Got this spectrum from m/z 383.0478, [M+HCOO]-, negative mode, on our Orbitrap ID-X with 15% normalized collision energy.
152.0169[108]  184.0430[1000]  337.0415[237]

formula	C15H15ClN2O3S
smiles	COC(=O)c1c(NC(=O)Nc2cccc(Cl)c2)sc(C)c1C
